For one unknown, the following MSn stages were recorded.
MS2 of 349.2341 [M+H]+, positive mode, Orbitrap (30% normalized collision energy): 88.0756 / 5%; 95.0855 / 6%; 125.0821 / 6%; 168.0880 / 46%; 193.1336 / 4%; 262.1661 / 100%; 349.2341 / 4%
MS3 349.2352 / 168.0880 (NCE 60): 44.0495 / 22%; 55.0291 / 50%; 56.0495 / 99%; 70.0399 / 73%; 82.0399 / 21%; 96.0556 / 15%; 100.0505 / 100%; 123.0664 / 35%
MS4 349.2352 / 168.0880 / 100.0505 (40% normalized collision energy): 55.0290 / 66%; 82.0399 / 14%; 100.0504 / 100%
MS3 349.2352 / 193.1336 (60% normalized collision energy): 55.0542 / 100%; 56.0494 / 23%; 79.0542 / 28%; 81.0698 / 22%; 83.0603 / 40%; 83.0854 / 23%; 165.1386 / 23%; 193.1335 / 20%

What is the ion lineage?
C17H29N6O2+, minus C11H19NO gives C6H10N5O+
C17H29N6O2+, minus C6H12N4O gives C11H17N2O+
1. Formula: C17H28N6O2
2. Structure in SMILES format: C1(CNC(=O)N2CCn3cnnc3C2)(N2CCOCC2)CCCCC1
